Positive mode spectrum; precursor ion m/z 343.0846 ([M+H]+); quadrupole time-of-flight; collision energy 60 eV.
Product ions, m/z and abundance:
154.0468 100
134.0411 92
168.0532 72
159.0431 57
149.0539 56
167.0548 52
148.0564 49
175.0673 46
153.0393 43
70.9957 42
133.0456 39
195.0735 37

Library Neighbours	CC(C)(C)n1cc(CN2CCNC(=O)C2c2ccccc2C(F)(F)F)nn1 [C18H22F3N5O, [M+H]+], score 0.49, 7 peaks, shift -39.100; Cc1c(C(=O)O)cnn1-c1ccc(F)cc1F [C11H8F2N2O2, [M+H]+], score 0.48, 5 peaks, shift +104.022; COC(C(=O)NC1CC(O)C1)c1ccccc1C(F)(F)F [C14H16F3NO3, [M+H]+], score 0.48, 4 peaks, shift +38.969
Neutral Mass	342.0762
Formula	C14H13F3N4OS
Groups	lactam; tertiary amine; benzene ring; piperazine; trifluoromethyl
Smiles	O=C1NCCN(Cc2csnn2)C1c1ccccc1C(F)(F)F
Name	4-[(1,2,3-thiadiazol-4-yl)methyl]-3-[2-(trifluoromethyl)phenyl]piperazin-2-one
